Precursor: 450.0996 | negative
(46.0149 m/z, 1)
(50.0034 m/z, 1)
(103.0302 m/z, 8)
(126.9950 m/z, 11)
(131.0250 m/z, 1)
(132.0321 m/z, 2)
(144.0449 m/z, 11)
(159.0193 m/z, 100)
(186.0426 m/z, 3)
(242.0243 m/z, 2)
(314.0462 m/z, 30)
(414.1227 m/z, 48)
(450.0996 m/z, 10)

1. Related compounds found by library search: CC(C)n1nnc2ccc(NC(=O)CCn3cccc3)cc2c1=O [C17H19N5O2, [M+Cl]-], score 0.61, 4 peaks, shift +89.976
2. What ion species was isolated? [M+Cl]-
3. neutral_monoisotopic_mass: 415.1299
4. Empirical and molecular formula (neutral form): C21H22ClN3O4
5. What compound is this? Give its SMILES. Clc1ccccc1OC(C)C(=O)Nc1ccc2onc(CN3CCOCC3)c2c1
6. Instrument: Orbitrap ID-X, MSn scans merged into one pseudo-MS2
7. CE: stepped or merged NCE 15/20/40/60
